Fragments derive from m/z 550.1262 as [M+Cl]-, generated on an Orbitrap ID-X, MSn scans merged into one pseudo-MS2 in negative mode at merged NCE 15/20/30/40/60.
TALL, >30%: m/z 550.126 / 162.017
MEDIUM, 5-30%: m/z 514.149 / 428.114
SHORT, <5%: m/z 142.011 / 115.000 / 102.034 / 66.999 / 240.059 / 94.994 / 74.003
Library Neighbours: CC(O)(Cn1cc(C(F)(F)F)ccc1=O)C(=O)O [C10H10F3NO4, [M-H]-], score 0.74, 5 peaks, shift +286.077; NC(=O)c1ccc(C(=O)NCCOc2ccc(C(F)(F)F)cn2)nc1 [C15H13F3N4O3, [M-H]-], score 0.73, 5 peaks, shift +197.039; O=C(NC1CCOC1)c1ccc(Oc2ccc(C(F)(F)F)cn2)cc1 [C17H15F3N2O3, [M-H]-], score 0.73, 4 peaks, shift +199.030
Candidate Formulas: C25H29F4NO2S2 (-1.5 ppm), C24H27FN5O3PS (+2.3 ppm), C27H24F3NO6 (+2.4 ppm), C27H25ClF3N3O2 (-3.8 ppm), C24H28F3NO6S (-4.2 ppm); 207 CHNOPSFCl formulas within 5 ppm
Formula: C27H25ClF3N3O2
Class: Stilbenes
Smiles: CC(C)(Oc1ccc(C(F)(F)F)cn1)C(=O)NC(C)C(Cc1ccc(Cl)cc1)c1cccc(C#N)c1
